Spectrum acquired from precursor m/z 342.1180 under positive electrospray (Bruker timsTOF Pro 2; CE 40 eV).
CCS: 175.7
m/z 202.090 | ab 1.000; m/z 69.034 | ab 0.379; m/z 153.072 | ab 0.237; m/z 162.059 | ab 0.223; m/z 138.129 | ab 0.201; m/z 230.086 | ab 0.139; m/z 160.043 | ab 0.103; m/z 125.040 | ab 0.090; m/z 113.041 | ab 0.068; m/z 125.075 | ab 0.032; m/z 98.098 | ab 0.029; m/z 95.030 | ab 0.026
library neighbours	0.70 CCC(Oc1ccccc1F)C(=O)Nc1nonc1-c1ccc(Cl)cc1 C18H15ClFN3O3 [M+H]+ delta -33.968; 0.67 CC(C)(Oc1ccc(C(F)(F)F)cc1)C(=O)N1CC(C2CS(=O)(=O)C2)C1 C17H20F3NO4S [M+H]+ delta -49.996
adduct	[M+H]+
candidate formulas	C13H21F2NO5S (-0.4 ppm), C16H20FNO4S (+3.0 ppm), C11H18F3N5O2S (-7.6 ppm); 66 CHNOPSFCl formulas within 10 ppm
formula	C16H20FNO4S
fragments	202.090 C9H16NO2S+, 153.072 C9H10FO+, 69.034 C4H5O+
groups	amide, sulfone, benzene ring, pyrrolidine, aryl fluoride
smiles	CC(C)(Oc1ccc(F)cc1)C(=O)N1CC2CS(=O)(=O)CC2C1
